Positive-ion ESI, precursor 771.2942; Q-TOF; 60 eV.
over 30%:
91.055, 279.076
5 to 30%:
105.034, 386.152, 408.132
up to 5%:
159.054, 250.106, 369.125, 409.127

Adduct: [2M+H]+
Formula: C23H19N3O3
Fragments: 369.125 C23H17N2O3+, 279.076 C16H11N2O3+, 159.054 C9H7N2O+, 105.034 C7H5O+, 91.055 C7H7+
Diagnostic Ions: 105.034 = benzoyl; 91.055 = benzyl/tropylium
Smiles: O=C(NCc1ccccc1)c1cccc(OCc2nnc(-c3ccccc3)o2)c1
